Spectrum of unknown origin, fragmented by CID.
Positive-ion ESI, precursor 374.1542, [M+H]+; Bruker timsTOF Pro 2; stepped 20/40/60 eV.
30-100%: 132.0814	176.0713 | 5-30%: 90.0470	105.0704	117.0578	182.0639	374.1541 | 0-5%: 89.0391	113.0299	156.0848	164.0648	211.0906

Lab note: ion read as [M+H]+, so M = 374.1542 - 1.0073 = 373.1469 Da.
formula_candidates=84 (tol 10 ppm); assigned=C19H23N3O3S; error=+2.4 ppm; rdbe=10
The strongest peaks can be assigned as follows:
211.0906 C10H15N2OS+, loss of C9H9NO2
182.0639 C9H12NOS+, loss of C10H12N2O2
176.0713 C10H10NO2+, loss of C9H14N2OS
132.0814 C9H10N+, loss of C10H14N2O3S
117.0578 C8H7N+, loss of C11H17N2O3S
113.0299 C5H7NS+, loss of C14H17N2O3
90.0470 C7H6+, loss of C12H18N3O3S
Possible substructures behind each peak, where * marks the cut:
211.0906 *CNC(=O)c1sc(C)nc1CC(C)C
182.0639 *C(=O)c1sc(C)nc1CC(C)C
176.0713 *Cc1ccc(N2CCOC2=O)cc1
113.0299 *Cc1nc(C)sc1*
Best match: Cc1nc(CC(C)C)c(C(=O)NCc2ccc(N3CCOC3=O)cc2)s1 [C19H23N3O3S]
